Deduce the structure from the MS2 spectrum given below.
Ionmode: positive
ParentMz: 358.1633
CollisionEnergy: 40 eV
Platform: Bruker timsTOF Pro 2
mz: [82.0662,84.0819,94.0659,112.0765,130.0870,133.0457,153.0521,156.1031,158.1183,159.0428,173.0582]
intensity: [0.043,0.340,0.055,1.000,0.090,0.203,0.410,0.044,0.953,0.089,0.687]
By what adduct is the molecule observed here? [M+H]+
Fragment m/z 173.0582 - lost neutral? C9H15NO3
Molecular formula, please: C18H22F3NO3
Present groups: ester; amide; benzene ring; piperidine; trifluoromethyl
Please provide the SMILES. CCOC(=O)C1CCN(C(=O)CCc2cccc(C(F)(F)F)c2)CC1
